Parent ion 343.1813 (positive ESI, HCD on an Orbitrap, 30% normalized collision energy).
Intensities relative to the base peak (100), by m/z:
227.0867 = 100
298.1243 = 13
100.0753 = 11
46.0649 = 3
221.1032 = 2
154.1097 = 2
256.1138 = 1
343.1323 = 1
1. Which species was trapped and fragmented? [M+H]+
2. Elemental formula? C20H23FN2O2
3. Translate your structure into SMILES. Cc1ccc(-c2ccc(C(=O)NCCC(=O)N(C)C)c(F)c2)cc1C
